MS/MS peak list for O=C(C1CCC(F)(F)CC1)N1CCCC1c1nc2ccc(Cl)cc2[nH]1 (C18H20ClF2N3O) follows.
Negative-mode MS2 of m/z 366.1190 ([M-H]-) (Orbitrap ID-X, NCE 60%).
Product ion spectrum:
mz_array = { 151.0061, 155.0607, 165.0217, 176.0016, 191.0373, 192.0326, 203.0377, 220.0639 };
intensity_array = { 39, 4, 4, 2, 32, 24, 3, 100 };
ion = ["C7H4ClN2-", "", "C8H6ClN2-", "C8H3ClN3-", "C10H8ClN2-", "C9H7ClN3-", "C11H8ClN2-", "C11H11ClN3-"]
